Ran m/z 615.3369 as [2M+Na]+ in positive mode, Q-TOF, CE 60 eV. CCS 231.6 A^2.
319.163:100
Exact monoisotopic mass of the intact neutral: 296.1736
Which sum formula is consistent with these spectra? C15H24N2O4
Fragment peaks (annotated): 319.163 C15H24N2NaO4+
